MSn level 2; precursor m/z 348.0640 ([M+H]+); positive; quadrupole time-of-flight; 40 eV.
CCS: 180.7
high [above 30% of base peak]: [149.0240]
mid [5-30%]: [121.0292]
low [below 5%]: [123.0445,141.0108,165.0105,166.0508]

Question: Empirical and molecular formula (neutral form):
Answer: C17H14ClNO5
Question: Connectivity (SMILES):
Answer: O=C(O)CC(NC(=O)c1ccc2c(c1)OCO2)c1cccc(Cl)c1
